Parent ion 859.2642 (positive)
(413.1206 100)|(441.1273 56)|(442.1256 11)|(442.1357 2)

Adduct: [2M+Na]+
Formula: C19H17F3N6O2
Instrument: Bruker timsTOF Pro 2
Collision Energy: 40 eV
Ccs: 272.5
